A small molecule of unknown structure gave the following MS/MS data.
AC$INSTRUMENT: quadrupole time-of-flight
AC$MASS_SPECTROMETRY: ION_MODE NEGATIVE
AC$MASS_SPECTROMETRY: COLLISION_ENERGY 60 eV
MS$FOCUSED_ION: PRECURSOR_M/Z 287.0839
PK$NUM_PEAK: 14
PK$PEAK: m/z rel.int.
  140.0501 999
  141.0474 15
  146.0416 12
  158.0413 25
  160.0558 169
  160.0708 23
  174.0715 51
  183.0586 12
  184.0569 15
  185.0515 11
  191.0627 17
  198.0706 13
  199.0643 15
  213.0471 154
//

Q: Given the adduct [M-H]-, what is the neutral mass? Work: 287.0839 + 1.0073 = 288.0912 Da.
Formula: C15H13FN2O3, +0.5 ppm, RDBE 10 (one of 47 candidates at 10 ppm).
Key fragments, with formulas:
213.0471 C12H6FN2O-, loss of C3H6O2 (methyl acetate or propionic acid)
160.0558 C10H7FN-, loss of C5H5NO3
140.0501 C10H6N-, loss of C5H6FNO3
Result: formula C15H13FN2O3, SMILES Cc1cc(C(=O)NC2(C(=O)O)CC2)c2ccc(F)cc2n1
